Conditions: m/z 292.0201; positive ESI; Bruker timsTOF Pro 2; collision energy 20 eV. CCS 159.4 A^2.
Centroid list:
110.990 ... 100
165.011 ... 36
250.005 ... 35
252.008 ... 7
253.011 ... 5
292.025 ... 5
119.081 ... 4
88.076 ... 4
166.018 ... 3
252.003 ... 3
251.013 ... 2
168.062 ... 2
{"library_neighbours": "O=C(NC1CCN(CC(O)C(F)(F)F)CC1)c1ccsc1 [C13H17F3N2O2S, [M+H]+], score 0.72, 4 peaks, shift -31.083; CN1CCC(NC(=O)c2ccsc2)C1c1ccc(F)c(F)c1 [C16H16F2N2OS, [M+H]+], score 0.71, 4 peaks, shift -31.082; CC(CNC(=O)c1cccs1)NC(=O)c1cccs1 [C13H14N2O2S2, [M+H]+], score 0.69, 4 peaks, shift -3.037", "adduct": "[M+H-H2O]+", "formula": "C14H12ClNO3S", "fragments": "250.005 C12H9ClNOS+, 110.990 C5H3OS+", "smiles": "O=C(O)CC(NC(=O)c1ccsc1)c1ccccc1Cl"}
